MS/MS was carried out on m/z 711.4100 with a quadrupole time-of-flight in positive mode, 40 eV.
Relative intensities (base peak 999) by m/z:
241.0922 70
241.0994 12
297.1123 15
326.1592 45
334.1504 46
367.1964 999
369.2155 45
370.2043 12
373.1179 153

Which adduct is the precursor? [2M+Na]+. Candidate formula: C20H28N2O3. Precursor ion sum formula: C40H56N4NaO6+. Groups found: amide; tertiary amine; benzene ring; piperidine. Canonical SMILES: c1ccc(OCC=C)c(C(=O)NC2CCN(C3CCOCC3)CC2)c1.
